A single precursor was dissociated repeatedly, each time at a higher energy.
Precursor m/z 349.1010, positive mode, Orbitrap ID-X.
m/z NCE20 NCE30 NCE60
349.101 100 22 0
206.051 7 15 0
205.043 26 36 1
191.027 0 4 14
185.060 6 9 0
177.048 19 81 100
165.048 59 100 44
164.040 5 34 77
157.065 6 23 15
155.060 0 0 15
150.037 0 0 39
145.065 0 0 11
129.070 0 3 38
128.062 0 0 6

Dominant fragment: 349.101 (C20H17N2O2S+) at low energy, 177.048 (C9H9N2S+) at high energy.
adduct: [M+H]+
fragments: 206.051 C10H10N2OS+; 205.043 C10H9N2OS+; 191.027 C9H7N2OS+; 177.048 C9H9N2S+; 165.048 C8H9N2S+; 164.040 C8H8N2S+; 157.065 C11H9O+; 150.037 C8H8NS+
formula: C20H16N2O2S
smiles: Cc1cccc2sc(NC(=O)COc3ccc4ccccc4c3)nc12
